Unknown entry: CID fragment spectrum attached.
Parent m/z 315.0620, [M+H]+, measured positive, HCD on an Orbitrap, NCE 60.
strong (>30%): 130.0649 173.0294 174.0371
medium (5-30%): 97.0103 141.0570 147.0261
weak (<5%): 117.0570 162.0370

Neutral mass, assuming [M+H]+: 315.0620 - 1.0073 = 314.0547 Da.
39 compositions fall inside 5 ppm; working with C16H14N2OS2 (-0.1 ppm; RDBE 11).
Proposed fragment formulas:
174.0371 C10H8NS+, loss of C6H7NOS
173.0294 C10H7NS+, loss of C6H8NOS
97.0103 C5H5S+, loss of C11H10N2OS
ID: O=C(Cc1cccs1)NCc1cccnc1-c1ccsc1  FORMULA: C16H14N2OS2
